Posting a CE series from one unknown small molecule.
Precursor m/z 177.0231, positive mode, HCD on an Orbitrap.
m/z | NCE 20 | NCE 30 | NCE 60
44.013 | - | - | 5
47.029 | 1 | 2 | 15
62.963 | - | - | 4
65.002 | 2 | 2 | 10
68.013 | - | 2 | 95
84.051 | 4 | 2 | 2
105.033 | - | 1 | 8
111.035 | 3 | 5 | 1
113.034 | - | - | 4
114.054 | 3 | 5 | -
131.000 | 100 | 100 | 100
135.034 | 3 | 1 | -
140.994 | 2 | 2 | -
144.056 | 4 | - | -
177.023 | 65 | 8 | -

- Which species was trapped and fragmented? [M+H]+
- Identify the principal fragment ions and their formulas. 131.000 C4H4ClN2O+, 47.029 C2H4F+
- Which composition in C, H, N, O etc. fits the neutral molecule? C6H6ClFN2O
- Predicted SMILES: FCCOc1cnnc(Cl)c1
